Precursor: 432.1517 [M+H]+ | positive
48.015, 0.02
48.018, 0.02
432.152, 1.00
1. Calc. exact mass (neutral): 431.1450
2. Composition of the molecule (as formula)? C20H25N5O2S2
3. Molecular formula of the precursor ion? C20H26N5O2S2+
4. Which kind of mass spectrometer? Orbitrap ID-X
5. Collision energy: NCE 20%
